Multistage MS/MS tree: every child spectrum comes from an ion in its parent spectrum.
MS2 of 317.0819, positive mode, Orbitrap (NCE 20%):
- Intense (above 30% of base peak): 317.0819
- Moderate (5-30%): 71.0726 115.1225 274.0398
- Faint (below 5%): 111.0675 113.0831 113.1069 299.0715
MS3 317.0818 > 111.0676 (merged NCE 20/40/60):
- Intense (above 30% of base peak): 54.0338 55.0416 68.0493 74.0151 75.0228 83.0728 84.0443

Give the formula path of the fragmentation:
C14H19Cl2N2O2+ -(C8H10Cl2NO)-> C6H9NO+
Ion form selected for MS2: [M+H]+
Formula: C14H18Cl2N2O2
Report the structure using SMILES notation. CCN1CCN(C(=O)COc2ccc(Cl)cc2Cl)CC1
